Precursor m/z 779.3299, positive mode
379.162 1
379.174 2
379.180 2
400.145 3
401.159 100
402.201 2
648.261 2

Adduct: [2M+Na]+
Formula: C21H22N4O3
Fragments: 401.159 C21H22N4NaO3+
Rdbe: 13
Instrument: Bruker timsTOF Pro 2
Collision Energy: 20/40/60 eV combined
Ccs: 273.5
